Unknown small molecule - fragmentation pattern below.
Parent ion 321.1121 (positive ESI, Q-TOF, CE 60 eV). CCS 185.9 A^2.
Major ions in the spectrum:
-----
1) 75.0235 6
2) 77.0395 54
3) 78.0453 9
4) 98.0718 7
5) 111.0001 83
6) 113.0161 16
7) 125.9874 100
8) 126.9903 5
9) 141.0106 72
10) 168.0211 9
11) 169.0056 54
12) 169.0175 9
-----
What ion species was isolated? [M+H]+. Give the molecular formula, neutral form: C15H17ClN4O2. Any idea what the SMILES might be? COc1cc(C(=O)N2CC(n3nc(C)nc3C)C2)ccc1Cl.
